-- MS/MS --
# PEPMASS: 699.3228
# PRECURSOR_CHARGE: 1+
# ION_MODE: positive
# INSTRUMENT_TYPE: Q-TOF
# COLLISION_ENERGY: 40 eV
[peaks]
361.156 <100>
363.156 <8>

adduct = [2M+Na]+
formula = C17H26N2O3S
rdbe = 6
